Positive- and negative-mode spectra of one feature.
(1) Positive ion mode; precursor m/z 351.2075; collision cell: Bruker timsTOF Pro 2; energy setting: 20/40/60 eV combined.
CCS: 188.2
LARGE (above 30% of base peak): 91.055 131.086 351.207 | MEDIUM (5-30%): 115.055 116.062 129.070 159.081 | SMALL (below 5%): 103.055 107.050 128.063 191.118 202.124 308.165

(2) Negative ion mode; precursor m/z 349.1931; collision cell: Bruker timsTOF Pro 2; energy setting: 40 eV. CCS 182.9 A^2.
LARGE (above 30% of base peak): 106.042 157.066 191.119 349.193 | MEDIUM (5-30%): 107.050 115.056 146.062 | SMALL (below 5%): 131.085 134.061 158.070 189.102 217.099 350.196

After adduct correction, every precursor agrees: 350.2002 from 351.2075 as [M+H]+, 350.2004 from 349.1931 as [M-H]-.
1. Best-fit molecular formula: C22H26N2O2
2. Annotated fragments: from the [M-H]- precursor, 191.119 C11H15N2O-; 157.066 C11H9O-; 146.062 C9H8NO-; 115.056 C9H7-; 106.042 C7H6O-
3. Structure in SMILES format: C1CN(Cc2cccc(O)c2)CCN1C(=O)C1(c2ccccc2C)CC1
